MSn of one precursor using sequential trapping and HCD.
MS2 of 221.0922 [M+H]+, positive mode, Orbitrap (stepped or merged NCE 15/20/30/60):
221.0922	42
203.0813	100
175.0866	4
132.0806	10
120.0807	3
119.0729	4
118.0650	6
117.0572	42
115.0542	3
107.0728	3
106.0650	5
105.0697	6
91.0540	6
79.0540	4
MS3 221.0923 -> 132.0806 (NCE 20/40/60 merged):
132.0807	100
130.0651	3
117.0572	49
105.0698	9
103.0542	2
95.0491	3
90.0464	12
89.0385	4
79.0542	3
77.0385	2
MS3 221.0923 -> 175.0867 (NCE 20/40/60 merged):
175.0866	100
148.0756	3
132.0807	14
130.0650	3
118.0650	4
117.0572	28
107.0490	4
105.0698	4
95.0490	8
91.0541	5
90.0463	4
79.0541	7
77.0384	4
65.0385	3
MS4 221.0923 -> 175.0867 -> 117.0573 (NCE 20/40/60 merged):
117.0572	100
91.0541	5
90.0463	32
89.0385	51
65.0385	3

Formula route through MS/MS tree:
C11H13N2O3+ -(C2H3NO3)-> C9H10N+
C11H13N2O3+ -(CH2O2)-> C10H11N2O+ -(C2H4NO)-> C8H7N+
formula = C11H12N2O3
smiles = Cc1c(C(=O)O)cccc1N1CCNC1=O
